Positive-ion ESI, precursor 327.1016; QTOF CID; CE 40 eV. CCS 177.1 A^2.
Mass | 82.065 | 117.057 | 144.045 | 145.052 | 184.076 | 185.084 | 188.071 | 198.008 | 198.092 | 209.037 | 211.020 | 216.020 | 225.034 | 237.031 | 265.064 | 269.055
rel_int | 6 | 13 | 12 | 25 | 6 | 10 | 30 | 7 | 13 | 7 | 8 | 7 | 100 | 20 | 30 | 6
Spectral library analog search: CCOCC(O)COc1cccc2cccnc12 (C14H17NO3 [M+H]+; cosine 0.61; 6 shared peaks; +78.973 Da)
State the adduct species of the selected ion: [M+H]+
Elemental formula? C14H18N2O5S
Which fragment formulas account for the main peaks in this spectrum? 225.034 C9H9N2O3S+, 198.092 C13H12NO+, 188.071 C11H10NO2+, 145.052 C9H7NO+, 117.057 C8H7N+
Rings/DBs: 7
Structural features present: carboxylic acid; aniline nitrogen; sulfonamide; benzene ring; morpholine
What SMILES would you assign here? C1CC1C1CN(c2ccc(S(N)(=O)=O)cc2C(=O)O)CCO1
